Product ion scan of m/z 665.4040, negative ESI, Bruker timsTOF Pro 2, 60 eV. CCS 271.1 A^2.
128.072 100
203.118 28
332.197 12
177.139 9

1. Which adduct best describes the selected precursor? [2M-H]-
2. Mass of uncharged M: 333.2052
3. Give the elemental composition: C18H27N3O3
4. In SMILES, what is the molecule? CCC(C)c1nc(C)c(CC(=O)N2CCC(C)(C(=O)O)C2)c(C)n1
